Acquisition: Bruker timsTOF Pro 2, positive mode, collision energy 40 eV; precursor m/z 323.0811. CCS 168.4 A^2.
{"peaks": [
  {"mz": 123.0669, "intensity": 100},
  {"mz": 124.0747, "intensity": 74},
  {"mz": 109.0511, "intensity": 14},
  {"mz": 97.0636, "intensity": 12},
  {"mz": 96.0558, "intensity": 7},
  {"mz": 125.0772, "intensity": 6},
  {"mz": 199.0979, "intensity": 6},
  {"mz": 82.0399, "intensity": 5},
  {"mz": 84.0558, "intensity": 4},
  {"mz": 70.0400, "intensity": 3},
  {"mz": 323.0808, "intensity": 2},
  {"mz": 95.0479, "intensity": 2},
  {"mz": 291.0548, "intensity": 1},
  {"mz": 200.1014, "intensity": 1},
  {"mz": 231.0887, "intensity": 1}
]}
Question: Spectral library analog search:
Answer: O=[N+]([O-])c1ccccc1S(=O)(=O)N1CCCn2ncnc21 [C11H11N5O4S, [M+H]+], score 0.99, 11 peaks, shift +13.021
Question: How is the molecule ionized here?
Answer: [M+H]+
Question: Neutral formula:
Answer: C13H14N4O4S
Question: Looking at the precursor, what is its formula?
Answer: C13H15N4O4S+
Question: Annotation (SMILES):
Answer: S(=O)(=O)(c1cccc(C(=O)OC)c1)N1CCCn2ncnc21
